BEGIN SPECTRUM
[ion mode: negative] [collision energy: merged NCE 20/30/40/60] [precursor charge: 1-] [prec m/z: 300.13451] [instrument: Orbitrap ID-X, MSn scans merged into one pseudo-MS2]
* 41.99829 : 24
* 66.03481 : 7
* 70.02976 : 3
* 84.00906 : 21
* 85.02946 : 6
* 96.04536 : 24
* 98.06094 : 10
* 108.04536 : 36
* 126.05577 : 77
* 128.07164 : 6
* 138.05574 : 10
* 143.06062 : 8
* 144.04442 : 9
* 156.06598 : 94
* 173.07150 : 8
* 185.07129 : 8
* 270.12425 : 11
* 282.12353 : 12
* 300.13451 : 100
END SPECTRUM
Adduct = [M-H]-
Candidate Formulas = C13H23ClF3NO (-0.8 ppm), C11H19F4N3O2 (+1.5 ppm), C16H19N3O3 (-2.8 ppm), C8H21ClFN7O2 (-3.8 ppm); 13 CHNOPSFCl formulas within 5 ppm
Formula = C16H19N3O3
Smiles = O=C(NCC(O)c1ccc(-n2cccn2)cc1)C1CCOC1
Name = N-{2-hydroxy-2-[4-(1H-pyrazol-1-yl)phenyl]ethyl}oxolane-3-carboxamide
